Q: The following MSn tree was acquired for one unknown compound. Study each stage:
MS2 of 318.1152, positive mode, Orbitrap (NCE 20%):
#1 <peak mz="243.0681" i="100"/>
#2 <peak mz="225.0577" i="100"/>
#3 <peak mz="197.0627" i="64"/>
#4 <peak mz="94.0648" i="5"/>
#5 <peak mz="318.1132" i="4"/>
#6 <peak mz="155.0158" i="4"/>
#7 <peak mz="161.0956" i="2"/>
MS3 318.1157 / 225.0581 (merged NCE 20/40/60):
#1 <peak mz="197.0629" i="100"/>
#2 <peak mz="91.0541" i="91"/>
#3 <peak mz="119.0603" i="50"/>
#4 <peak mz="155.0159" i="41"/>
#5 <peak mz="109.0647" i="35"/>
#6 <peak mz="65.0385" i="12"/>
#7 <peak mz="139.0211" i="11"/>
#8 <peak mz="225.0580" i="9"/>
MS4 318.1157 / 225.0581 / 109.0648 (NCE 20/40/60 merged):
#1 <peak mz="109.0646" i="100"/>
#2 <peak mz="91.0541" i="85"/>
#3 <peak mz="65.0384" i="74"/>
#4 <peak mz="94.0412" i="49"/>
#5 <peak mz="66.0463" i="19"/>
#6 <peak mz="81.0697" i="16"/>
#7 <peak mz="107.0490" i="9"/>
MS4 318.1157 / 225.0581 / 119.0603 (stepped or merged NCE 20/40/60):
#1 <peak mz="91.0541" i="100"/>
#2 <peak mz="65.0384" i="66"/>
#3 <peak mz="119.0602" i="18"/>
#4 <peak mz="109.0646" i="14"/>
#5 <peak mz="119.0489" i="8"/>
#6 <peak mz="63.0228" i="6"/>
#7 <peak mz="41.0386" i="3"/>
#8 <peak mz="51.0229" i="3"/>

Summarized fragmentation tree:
C17H20NO3S+, minus C6H7N gives C11H13O3S+
Adduct	[M+H]+
Formula	C17H19NO3S
Smiles	Cc1ccc(S(=O)(=O)CCCC(=O)Nc2ccccc2)cc1
Name	N-phenyl-4-tosylbutanamide
